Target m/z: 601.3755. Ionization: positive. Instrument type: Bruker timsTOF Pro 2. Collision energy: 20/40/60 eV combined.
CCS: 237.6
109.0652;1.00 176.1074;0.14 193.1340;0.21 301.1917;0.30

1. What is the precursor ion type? [2M+H]+
2. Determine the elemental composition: C18H24N2O2
3. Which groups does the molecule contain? amide, secondary amine, benzene ring, furan
4. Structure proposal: CCc1ccc(CNCc2cccc(NC(=O)C(C)C)c2)o1
